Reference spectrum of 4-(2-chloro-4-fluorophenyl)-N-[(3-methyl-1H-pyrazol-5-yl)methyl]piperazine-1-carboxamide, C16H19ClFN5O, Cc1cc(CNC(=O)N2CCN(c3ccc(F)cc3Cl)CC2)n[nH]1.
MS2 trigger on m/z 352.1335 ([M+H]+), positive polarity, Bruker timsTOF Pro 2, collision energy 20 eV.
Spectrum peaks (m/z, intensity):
s > 30 %: 138.0668, 215.0753 | m 5–30 %: 95.0608, 352.1333 | w ≤ 5 %: 241.0548
